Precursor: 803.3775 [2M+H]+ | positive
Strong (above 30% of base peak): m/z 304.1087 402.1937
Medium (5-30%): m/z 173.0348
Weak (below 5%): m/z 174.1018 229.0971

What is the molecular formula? C23H23N5O2. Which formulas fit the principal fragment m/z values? 402.1937 C23H24N5O2+; 304.1087 C18H14N3O2+; 229.0971 C13H13N2O2+; 173.0348 C9H5N2O2+. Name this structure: 2-(3-tert-butyl-1,2,4-oxadiazol-5-yl)-N-[3-(1-methyl-1H-imidazol-2-yl)phenyl]benzamide. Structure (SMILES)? Cn1ccnc1-c1cccc(NC(=O)c2ccccc2-c2nc(C(C)(C)C)no2)c1. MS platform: Bruker timsTOF Pro 2. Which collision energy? 60 eV. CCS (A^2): 273.6.
